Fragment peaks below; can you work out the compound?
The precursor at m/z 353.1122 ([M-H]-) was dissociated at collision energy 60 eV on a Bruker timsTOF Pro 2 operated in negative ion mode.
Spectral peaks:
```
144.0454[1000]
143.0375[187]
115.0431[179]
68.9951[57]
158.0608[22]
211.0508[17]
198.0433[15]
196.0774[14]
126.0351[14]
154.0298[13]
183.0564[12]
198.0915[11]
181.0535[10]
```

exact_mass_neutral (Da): 354.1191. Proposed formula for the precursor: C17H16F3N2O3-. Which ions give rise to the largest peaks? 144.0454 C9H6NO-; 143.0375 C9H5NO-; 115.0431 C8H5N-; 68.9951 CF3-. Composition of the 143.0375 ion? C9H5NO-. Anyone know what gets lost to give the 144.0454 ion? C8H10F3NO2. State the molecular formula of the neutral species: C17H17F3N2O3. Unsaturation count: 9. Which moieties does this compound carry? amide, benzene ring, pyridine, morpholine, trifluoromethyl. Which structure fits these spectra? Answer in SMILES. c1ccc2c(=O)[nH]c(C(=O)N3CC(C(F)(F)F)OC(C)(C)C3)cc2c1.
